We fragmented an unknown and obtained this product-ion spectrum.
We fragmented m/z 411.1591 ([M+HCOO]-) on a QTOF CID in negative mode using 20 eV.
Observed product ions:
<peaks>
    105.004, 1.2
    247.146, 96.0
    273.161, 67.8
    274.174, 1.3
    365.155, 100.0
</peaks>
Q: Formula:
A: C18H26N2O4S
Q: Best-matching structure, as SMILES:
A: C1CS(=O)(=O)CCN1C(=O)C(C)NC(=O)CCc1ccc(C)cc1C
